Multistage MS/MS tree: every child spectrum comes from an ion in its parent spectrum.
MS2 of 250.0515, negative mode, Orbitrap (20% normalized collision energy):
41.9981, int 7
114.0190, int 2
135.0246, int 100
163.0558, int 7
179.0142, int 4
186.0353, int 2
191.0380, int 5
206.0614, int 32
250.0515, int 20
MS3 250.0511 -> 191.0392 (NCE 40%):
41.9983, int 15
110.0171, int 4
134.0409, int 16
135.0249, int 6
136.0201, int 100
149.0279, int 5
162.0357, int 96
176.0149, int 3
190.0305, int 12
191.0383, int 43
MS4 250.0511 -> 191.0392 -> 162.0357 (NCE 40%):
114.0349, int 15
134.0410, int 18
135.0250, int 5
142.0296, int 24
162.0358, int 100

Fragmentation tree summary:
C12H9FNO4- -(C2H3O2)-> C10H6FNO2- -(CHO)-> C9H5FNO-
adduct: [M-H]-
formula: C12H10FNO4
smiles: CC(NC(=O)c1cc2cc(F)ccc2o1)C(=O)O
